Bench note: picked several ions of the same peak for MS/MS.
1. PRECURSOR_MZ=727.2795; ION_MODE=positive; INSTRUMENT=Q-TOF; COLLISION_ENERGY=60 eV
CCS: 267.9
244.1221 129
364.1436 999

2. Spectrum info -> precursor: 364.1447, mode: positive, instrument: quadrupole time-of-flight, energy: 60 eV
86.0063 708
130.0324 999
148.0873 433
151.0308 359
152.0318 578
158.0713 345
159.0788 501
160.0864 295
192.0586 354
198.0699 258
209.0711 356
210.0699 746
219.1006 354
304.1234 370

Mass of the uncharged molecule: 363.1361 from 727.2795 as [2M+H]+, 363.1374 from 364.1447 as [M+H]+.
Elemental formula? C16H21N5O3S. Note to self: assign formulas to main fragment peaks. from the [2M+H]+ precursor, 364.1436 C16H22N5O3S+. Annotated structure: c1(C)nc(N2CCOCC2)sc1-c1nnc2n1CCC(C(=O)OC)C2.
